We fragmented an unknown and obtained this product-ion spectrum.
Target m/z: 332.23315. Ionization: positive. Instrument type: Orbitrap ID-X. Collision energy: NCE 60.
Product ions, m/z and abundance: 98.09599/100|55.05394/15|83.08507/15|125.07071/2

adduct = [M+H]+
neutral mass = 331.2260
precursor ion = C19H30N3O2+
fragments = 98.09599 C6H12N+; 83.08507 C6H11+; 55.05394 C4H7+
formula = C19H29N3O2
rdbe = 7
groups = amide; piperidine; pyrimidine
smiles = Cc1ncn(CC2CCN(C(=O)CC3CCCC3)CC2)c(=O)c1C
